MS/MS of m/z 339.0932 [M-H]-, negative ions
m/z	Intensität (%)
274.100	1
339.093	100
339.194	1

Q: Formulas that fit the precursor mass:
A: C14H17FN4O3S (-0.2 ppm), C7H20ClF2N6O3P (+4.0 ppm), C13H16N4O7 (-4.2 ppm); 43 CHNOPSFCl formulas within 5 ppm
Q: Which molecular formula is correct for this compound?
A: C14H17FN4O3S
Q: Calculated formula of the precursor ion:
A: C14H16FN4O3S-
Q: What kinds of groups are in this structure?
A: amide; sulfonamide; benzene ring; piperidine; imidazole; aryl fluoride
Q: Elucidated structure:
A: NS(=O)(=O)CC1CCCN(C(=O)c2cc3nc[nH]c3cc2F)C1
Q: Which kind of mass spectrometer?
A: Orbitrap ID-X
Q: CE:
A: NCE 20
